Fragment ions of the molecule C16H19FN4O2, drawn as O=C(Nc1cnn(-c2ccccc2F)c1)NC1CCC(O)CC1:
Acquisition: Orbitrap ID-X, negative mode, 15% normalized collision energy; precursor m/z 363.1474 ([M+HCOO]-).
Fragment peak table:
363.1493 4
317.1436 78
176.0636 3 C9H7FN3-
44.9980 100
